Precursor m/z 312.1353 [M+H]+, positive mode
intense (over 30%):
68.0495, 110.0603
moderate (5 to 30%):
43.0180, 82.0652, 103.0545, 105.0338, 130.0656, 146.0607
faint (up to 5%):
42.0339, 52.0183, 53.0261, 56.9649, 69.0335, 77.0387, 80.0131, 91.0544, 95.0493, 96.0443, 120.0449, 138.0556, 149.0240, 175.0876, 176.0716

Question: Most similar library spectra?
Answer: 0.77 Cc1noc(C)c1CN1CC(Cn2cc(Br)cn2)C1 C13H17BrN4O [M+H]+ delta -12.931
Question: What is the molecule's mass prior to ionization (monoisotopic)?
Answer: 311.1270
Question: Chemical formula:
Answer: C17H17N3O3
Question: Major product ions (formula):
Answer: 130.0656 C9H8N+, 110.0603 C6H8NO+, 68.0495 C4H6N+
Question: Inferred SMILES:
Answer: Cc1noc(C)c1CC(=O)NCc1cc(-c2ccccc2)on1
Question: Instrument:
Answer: Orbitrap ID-X
Question: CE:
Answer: NCE 60
